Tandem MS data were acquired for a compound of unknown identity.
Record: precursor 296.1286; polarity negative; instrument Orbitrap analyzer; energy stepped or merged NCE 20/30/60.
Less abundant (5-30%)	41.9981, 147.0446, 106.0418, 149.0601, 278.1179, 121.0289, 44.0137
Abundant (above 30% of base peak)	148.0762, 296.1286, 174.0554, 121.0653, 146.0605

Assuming [M-H]-, what neutral mass results? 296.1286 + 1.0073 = 297.1359 Da.
At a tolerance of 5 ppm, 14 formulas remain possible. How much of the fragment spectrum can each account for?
C8H17F2N7O3 -0.7 ppm, 96%
C13H20ClN5O +0.8 ppm, 85%
C12H20N5O2P +1.4 ppm, 94%
C18H19NO3 -2.1 ppm, 100%
C11H16FN7O2 +3.1 ppm, 94%
With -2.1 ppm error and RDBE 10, C18H19NO3 fits the fragments better than the alternatives.
Explained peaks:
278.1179 C18H16NO2-, loss of water (H2O)
174.0554 C10H8NO2-, loss of C8H10O
149.0601 C9H9O2-, loss of C9H9NO
148.0762 C9H10NO-, loss of C9H8O2
147.0446 C9H7O2-, loss of C9H11NO
146.0605 C9H8NO-, loss of C9H10O2
121.0653 C8H9O-, loss of C10H9NO2
106.0418 C7H6O-, loss of C11H12NO2
41.9981 CNO-, loss of C17H18O2; cyanate
Observed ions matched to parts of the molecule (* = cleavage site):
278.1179 *C1Cc2ccccc2C1NC(=O)Cc1cccc(OC)c1
174.0554 *C(=O)NC1c2ccccc2CC1O
149.0601 *C(=O)Cc1cccc(OC)c1
148.0762 *NC1c2ccccc2CC1O
ID: COc1cccc(CC(=O)NC2c3ccccc3CC2O)c1  FORMULA: C18H19NO3
